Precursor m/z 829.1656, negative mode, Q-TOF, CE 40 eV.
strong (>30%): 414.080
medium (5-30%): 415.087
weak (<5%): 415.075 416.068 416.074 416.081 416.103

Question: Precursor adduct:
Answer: [2M-H]-
Question: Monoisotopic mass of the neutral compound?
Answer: 415.0854
Question: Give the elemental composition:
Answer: C21H19Cl2N3O2
